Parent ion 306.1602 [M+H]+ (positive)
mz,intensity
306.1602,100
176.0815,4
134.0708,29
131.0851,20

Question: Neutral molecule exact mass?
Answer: 305.1528
Question: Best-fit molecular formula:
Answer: C19H19N3O
Question: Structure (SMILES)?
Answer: n1cccc(C)c1-c1noc(CC2CCCc3ccccc32)n1
Question: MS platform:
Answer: Orbitrap ID-X
Question: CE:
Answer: 20% (normalized)
